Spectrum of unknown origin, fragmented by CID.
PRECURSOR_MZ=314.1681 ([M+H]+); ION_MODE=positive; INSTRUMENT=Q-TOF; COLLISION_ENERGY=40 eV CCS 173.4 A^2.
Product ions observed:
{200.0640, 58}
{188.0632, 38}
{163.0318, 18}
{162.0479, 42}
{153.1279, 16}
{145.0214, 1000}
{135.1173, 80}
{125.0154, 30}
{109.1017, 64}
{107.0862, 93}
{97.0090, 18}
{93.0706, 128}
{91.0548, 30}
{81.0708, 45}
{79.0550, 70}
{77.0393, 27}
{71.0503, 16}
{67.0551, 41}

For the [M+H]+ case the neutral comes to 314.1681 - 1.0073 = 313.1608 Da.
26 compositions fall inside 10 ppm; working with C15H21F2N3O2 (+2.0 ppm; RDBE 6).
The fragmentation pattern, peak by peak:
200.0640 C8H8F2N3O+, loss of C7H14O
145.0214 C5H3F2N2O+, loss of C10H19NO
135.1173 C10H15+, loss of C5H7F2N3O2
109.1017 C8H13+, loss of C7H9F2N3O2
81.0708 C6H9+, loss of C9H13F2N3O2
Each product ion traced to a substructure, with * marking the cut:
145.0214 *C(=O)c1cc(C(F)F)[nH]n1
81.0708 *C1(*)CCCCC1
The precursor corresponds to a C15H21F2N3O2 species with structure O=C(NC1CCOC2(CCCCC2)C1)c1cc(C(F)F)[nH]n1.
